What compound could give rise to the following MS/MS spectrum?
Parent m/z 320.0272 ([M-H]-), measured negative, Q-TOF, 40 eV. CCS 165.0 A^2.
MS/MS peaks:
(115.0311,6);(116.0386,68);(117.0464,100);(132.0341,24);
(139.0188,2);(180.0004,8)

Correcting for [M-H]-, the parent compound comes out at 320.0272 + 1.0073 = 321.0345 Da.
81 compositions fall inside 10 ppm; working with C14H12ClN3O2S (+1.9 ppm; RDBE 10).
Peak-by-peak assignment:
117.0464 C7H5N2-, loss of C7H6ClNO2S
116.0386 C7H4N2-, loss of C7H7ClNO2S
Substructure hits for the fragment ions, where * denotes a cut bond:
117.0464 *c1c[nH]c2ncccc12
116.0386 *c1c[nH]c2ncccc12
Formula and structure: C14H12ClN3O2S; Cc1cc(Cl)ccc1NS(=O)(=O)c1c[nH]c2ncccc12
